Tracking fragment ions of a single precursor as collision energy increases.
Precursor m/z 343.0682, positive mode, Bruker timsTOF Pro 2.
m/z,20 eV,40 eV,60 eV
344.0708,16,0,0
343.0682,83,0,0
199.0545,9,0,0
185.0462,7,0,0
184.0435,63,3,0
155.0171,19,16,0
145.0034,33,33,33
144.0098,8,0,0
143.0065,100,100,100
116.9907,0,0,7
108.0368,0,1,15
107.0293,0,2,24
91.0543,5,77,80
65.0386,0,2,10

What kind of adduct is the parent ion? [M+H]+
Assign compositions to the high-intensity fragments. 184.0435 C8H10NO2S+; 155.0171 C7H7O2S+; 143.0065 C7H5ClF+; 108.0368 C7H5F+; 107.0293 C7H4F+; 91.0543 C7H7+
Empirical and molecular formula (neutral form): C15H16ClFN2O2S
Output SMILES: Fc1cccc(Cl)c1CNCc1cccc(S(=O)(=O)NC)c1
